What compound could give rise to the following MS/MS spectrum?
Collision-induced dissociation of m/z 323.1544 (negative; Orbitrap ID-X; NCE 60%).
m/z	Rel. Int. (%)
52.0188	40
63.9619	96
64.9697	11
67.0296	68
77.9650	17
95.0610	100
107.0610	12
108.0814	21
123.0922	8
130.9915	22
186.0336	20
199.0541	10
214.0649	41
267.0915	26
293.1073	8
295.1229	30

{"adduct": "[M-H]-", "formula": "C15H24N4O2S", "smiles": "O=S(=O)(NC1CCNC12CCC2)c1ccnn1CC1CCC1"}
